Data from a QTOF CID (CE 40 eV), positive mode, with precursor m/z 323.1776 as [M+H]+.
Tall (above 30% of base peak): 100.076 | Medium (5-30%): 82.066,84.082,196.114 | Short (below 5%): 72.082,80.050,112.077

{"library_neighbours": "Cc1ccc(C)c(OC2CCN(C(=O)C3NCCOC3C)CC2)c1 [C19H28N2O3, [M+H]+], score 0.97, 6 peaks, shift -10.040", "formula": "C17H23FN2O3", "fragments": "196.114 C11H15FNO+; 100.076 C5H10NO+; 84.082 C5H10N+; 82.066 C5H8N+", "diagnostic_ions": "84.082 = tetrahydropyridinium (piperidine type)", "groups": "amide; secondary amine; benzene ring; piperidine; morpholine; aryl fluoride", "smiles": "CC1OCCNC1C(=O)N1CCC(Oc2ccc(F)cc2)CC1"}
